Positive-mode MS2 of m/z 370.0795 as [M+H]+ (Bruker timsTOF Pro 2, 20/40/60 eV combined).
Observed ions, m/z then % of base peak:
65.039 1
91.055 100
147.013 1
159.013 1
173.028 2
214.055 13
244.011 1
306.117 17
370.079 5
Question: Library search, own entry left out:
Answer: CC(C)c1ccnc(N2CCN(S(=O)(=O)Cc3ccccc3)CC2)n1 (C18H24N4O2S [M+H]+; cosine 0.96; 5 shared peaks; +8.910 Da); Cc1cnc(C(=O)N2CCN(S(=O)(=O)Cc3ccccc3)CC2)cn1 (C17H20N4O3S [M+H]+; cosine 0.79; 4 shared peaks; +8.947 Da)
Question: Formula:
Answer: C16H17ClFN3O2S
Question: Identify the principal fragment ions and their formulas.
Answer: 214.055 C9H10ClFN3+; 91.055 C7H7+
Question: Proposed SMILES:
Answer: O=S(=O)(Cc1ccccc1)N1CCN(c2ncc(Cl)cc2F)CC1
